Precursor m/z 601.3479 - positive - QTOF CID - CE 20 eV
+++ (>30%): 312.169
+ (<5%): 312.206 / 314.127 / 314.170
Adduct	[2M+Na]+
Formula	C16H23N3O2
Fragments	312.169 C16H23N3NaO2+
